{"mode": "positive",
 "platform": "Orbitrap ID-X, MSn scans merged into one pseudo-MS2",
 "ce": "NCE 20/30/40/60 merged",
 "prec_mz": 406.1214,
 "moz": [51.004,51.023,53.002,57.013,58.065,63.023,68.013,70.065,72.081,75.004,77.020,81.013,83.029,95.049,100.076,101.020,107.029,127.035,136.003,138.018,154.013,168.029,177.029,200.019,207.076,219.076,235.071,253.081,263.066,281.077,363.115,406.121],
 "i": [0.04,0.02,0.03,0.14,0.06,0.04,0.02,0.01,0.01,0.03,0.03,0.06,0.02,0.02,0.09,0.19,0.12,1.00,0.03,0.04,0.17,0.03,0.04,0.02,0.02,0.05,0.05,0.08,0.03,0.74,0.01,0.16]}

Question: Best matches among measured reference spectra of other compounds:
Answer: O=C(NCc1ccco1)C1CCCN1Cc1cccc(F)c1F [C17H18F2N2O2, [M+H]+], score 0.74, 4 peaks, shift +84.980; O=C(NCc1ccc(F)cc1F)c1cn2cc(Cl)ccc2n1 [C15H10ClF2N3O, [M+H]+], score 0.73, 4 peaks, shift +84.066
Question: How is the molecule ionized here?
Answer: [M+H]+
Question: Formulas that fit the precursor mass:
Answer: C16H20N7O2PS (+1.1 ppm), C19H17F2N3O5 (+1.2 ppm), C14H21ClFN7O2S (-2.2 ppm); 86 CHNOPSFCl formulas within 5 ppm
Question: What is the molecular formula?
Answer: C19H17F2N3O5
Question: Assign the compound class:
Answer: Pyridines and derivatives / Pyridinecarboxylic acids and derivatives
Question: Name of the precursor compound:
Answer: Cabotegravir
Question: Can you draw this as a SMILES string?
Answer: CC1COC2Cn3cc(C(=O)NCc4ccc(F)cc4F)c(=O)c(O)c3C(=O)N12
